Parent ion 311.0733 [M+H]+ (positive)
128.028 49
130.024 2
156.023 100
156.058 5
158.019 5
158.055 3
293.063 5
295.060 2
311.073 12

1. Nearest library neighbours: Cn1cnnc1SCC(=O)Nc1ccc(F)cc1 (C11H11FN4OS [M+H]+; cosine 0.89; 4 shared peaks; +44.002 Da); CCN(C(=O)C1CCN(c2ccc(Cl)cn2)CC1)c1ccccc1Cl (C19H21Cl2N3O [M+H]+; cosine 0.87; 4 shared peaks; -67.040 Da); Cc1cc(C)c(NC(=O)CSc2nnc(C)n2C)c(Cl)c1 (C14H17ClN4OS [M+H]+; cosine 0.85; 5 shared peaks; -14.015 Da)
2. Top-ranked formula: C13H15ClN4OS
3. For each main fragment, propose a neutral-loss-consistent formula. 293.063 C13H14ClN4S+, 156.058 C8H11ClN+, 156.023 C5H6N3OS+, 128.028 C4H6N3S+
4. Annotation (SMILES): Clc1cc(C)cc(C)c1NC(=O)CSc1nnc(C)[nH]1
5. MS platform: Bruker timsTOF Pro 2
6. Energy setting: 20 eV
7. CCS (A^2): 171.8
